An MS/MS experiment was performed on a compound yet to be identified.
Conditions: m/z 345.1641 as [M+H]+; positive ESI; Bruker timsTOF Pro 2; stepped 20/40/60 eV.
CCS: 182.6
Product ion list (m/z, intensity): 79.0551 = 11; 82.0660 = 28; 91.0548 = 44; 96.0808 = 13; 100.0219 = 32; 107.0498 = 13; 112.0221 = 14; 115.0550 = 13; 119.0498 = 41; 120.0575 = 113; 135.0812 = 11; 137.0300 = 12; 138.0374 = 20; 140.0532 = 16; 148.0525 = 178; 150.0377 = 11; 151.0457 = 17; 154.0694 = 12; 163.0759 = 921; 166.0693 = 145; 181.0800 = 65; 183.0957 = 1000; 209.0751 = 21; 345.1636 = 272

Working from [M+H]+: M = 345.1641 - 1.0073 = 344.1568 Da.
10 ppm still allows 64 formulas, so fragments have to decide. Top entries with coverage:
C16H25FN2O3S -0.5 ppm, 99%
C19H24N2O2S +2.8 ppm, 99%
C11H20N8O5 +3.4 ppm, 95%
C18H26ClFO3 +4.0 ppm, 88%
C9H22F2N8O2S +4.0 ppm, 85%
Tie-break: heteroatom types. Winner C19H24N2O2S (+2.8 ppm, RDBE 9); runner-up C16H25FN2O3S needs more element kinds.
MS2 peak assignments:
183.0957 C9H15N2S+, loss of C10H10O2
181.0800 C9H13N2S+, loss of C10H12O2
166.0693 C9H12NS+, loss of C10H13NO2
163.0759 C10H11O2+, loss of C9H14N2S
148.0525 C9H8O2+, loss of C10H17N2S
120.0575 C8H8O+, loss of C11H17N2OS
91.0548 C7H7+, loss of C12H18N2O2S; benzyl/tropylium
Fragment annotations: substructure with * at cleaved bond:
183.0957 *N1CCC(c2ncc(C)s2)CC1
181.0800 *N1CCC(c2ncc(C)s2)CC1
166.0693 *CCC(CC*)c1ncc(C)s1
163.0759 *C(=O)c1ccc(C(C)C)cc1O
The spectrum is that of 2-[4-(5-methyl-1,3-thiazol-2-yl)piperidine-1-carbonyl]-5-(propan-2-yl)phenol, C19H24N2O2S, SMILES Cc1cnc(C2CCN(C(=O)c3ccc(C(C)C)cc3O)CC2)s1.
